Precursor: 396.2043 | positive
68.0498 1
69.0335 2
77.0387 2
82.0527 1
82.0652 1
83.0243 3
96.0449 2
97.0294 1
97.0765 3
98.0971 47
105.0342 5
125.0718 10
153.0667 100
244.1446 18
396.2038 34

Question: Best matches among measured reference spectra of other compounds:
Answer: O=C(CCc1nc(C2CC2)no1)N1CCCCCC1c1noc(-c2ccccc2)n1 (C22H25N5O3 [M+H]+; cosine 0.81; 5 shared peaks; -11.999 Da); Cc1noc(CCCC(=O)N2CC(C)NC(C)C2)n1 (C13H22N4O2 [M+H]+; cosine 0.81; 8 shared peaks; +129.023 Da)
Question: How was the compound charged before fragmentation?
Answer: [M+H]+
Question: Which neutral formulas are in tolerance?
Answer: C21H25N5O3 (+3.2 ppm), C21H33NO2S2 (+4.4 ppm), C13H29N7O5S (+4.9 ppm); 62 CHNOPSFCl formulas within 10 ppm
Question: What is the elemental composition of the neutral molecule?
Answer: C21H25N5O3
Question: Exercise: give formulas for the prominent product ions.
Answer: 244.1446 C14H18N3O+; 153.0667 C7H9N2O2+; 98.0971 C6H12N+
Question: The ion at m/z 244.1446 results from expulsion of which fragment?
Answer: C7H8N2O2
Question: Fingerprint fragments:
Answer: 77.0387 = phenyl
Question: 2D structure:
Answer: Cc1noc(CCCC(=O)N2CCCCCC2c2noc(-c3ccccc3)n2)n1
Question: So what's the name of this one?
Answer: 4-(3-methyl-1,2,4-oxadiazol-5-yl)-1-[2-(5-phenyl-1,2,4-oxadiazol-3-yl)azepan-1-yl]butan-1-one
Question: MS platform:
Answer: Bruker timsTOF Pro 2
Question: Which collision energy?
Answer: stepped 20/40/60 eV
Question: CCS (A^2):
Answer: 199.4
